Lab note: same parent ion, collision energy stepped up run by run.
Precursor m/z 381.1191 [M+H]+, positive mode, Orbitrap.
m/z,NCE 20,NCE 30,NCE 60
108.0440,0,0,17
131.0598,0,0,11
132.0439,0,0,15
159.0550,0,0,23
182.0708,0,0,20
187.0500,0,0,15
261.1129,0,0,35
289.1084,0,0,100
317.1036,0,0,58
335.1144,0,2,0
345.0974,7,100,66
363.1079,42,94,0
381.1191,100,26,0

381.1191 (C19H17N4O5+) rules the low-energy spectrum, and 289.1084 (C17H13N4O+) rules the high-energy one.
Annotated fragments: 363.1079 C19H15N4O4+; 345.0974 C19H13N4O3+; 317.1036 C18H13N4O2+; 289.1084 C17H13N4O+; 261.1129 C16H13N4+; 182.0708 C11H8N3+; 132.0439 C8H6NO+; 108.0440 C6H6NO+. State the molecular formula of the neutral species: C19H16N4O5. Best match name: 5-))2-)4-(Carboxymethyl)anilino(pyrimidin-4-yl(amino(-2-hydroxybenzoic acid. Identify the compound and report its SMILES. O=C(O)Cc1ccc(Nc2nccc(Nc3ccc(O)c(C(=O)O)c3)n2)cc1.
